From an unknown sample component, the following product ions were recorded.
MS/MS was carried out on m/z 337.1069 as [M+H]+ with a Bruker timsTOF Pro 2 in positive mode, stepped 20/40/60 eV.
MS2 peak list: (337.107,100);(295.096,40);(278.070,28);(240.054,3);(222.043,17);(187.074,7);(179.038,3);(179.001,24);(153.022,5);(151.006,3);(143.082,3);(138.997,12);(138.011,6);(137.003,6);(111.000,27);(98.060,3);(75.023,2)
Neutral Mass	336.0989
Precursor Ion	C15H18ClN4O3+
Formula	C15H17ClN4O3
Groups	amide, aniline nitrogen, benzene ring, morpholine, aryl chloride
Smiles	N1(c2nnc(-c3cccc(Cl)c3)o2)CCOC(CNC(C)=O)C1
Name	N-({4-[5-(3-chlorophenyl)-1,3,4-oxadiazol-2-yl]morpholin-2-yl}methyl)acetamide
